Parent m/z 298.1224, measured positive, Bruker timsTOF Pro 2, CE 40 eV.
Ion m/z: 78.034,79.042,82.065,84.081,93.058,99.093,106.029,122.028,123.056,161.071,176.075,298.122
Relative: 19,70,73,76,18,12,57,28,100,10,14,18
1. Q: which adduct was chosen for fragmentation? [M+H]+
2. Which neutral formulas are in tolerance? C13H19N3O3S (+1.4 ppm), C11H21FNO5P (+3.3 ppm), C15H17F2NO3 (-8.5 ppm), C10H23N3O3S2 (-10.0 ppm); 32 CHNOPSFCl formulas within 10 ppm
3. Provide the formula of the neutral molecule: C13H19N3O3S
4. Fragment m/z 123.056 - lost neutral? C7H13NO2S
5. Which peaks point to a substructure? 84.081 = tetrahydropyridinium (piperidine type)
6. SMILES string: CCS(=O)(=O)N1CCC(NC(=O)c2ccncc2)CC1
7. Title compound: N-[1-(ethanesulfonyl)piperidin-4-yl]pyridine-4-carboxamide
